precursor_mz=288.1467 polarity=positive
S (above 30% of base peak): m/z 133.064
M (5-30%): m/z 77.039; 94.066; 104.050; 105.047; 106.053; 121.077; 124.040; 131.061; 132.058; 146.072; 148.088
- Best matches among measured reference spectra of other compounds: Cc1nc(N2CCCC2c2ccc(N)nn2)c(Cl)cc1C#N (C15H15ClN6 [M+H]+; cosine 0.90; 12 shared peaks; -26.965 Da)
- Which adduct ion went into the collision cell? [M+H]+
- Neutral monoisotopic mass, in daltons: 287.1382
- Formula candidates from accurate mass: C12H22N3O3P (-1.6 ppm), C14H17N5O2 (+4.2 ppm), C11H21N5O2S (-7.6 ppm); 20 CHNOPSFCl formulas within 10 ppm
- State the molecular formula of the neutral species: C14H17N5O2
- Which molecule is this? 6-[1-(5-ethyl-1,3-oxazole-4-carbonyl)pyrrolidin-2-yl]pyridazin-3-amine
- In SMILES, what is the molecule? CCc1ocnc1C(=O)N1CCCC1c1ccc(N)nn1
- Instrument: Bruker timsTOF Pro 2
- Which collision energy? 60 eV
